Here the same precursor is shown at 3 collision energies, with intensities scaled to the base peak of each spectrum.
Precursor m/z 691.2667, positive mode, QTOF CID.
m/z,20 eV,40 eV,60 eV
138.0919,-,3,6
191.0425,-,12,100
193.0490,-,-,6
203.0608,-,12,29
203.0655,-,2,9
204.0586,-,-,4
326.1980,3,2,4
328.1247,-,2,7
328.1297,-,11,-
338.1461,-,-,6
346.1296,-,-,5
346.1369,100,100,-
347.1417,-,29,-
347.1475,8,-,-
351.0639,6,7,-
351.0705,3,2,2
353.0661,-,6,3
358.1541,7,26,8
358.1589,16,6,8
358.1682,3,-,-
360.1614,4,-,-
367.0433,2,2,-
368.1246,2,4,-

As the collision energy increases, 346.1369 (C15H19F3N3O3+) gives way to 191.0425 (C7H6F3N2O+) as the dominant ion.
Which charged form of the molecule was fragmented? [2M+H]+
Top-ranked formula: C15H18F3N3O3
Give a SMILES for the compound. c1(C)nn(CC(F)(F)F)cc1C(=O)N1CCC2(CC1)CC2C(=O)O
